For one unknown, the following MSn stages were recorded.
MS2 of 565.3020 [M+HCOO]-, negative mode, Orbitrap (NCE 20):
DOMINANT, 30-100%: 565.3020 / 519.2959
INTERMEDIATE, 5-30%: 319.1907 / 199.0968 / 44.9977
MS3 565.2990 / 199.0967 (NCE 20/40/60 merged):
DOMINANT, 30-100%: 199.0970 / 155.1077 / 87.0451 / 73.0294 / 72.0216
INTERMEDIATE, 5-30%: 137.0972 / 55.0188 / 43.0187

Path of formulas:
C30H45O10-, minus C20H30O6 gives C10H15O4-
Formula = C29H44O8
Class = Triterpenoids
Np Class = Terpenoids / Steroids
Smiles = CC1OC(=O)C(C)C1CC(O)C(C)(O)C1CCC2(O)C3=CC(=O)C4CC(O)C(O)CC4(C)C3CCC12C
Name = Cyasterone
